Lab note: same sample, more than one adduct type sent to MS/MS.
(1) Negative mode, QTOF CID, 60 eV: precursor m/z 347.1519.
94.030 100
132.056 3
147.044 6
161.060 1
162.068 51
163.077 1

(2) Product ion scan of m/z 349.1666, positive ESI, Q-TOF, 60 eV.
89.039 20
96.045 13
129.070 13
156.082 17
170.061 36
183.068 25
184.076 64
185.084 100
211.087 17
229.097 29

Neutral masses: 348.1592 from 347.1519 as [M-H]-; 348.1593 from 349.1666 as [M+H]+.
Formula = C20H20N4O2
Fragments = from the [M+H]+ precursor, 229.097 C13H13N2O2+; 184.076 C12H10NO+; 170.061 C11H8NO+; 156.082 C11H10N+; 89.039 C7H5+
Smiles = Cc1ccc(C(=O)Nc2[nH]nc(C3CC3)c2C)cc1Oc1ccncc1
